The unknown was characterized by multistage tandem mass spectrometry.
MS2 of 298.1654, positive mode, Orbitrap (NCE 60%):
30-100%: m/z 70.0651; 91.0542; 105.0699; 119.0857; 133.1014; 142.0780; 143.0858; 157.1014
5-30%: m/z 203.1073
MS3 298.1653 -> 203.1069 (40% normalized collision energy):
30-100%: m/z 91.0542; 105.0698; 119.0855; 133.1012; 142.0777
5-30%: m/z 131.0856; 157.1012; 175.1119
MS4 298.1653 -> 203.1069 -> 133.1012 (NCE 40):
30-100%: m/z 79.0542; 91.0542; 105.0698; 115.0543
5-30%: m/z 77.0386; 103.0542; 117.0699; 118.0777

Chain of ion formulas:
C15H24NO5+ -(C2H9NO3)-> C13H15O2+ -(C3H2O2)-> C10H13+
1. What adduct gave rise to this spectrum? [M+NH4]+
2. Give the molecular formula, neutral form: C15H20O5
3. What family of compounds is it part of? Lipids and lipid-like molecules > Prenol lipids > Terpene lactones
4. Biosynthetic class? Terpenoids / Sesquiterpenoids / Guaiane sesquiterpenoids
5. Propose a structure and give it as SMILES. C=C1C(=O)OC2C1CCC(C)C1(CCC(=O)O1)C2(C)O
6. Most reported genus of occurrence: Ambrosia
